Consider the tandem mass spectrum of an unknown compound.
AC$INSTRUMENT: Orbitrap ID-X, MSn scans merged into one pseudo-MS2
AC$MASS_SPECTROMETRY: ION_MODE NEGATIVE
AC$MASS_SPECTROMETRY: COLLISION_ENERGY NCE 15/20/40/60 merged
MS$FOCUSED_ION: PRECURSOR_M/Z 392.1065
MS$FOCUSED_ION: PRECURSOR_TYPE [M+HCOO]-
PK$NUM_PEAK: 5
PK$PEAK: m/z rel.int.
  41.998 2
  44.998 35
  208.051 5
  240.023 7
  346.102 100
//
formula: C20H17N3OS
groups: amide; benzene ring; imidazole; thiazole
smiles: Cc1ccc(C(=O)Nc2cccc(-c3cn4ccsc4n3)c2)cc1C
